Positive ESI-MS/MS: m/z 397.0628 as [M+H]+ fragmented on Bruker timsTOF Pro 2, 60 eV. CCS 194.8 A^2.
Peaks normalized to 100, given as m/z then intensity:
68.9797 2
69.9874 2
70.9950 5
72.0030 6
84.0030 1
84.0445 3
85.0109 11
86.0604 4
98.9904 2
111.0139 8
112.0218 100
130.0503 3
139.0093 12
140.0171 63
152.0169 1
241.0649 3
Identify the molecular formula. C17H17ClN2O5S
In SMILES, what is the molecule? Cc1nc(COc2ccc(Cl)cc2)sc1C(=O)N1CCOC(C(=O)O)C1
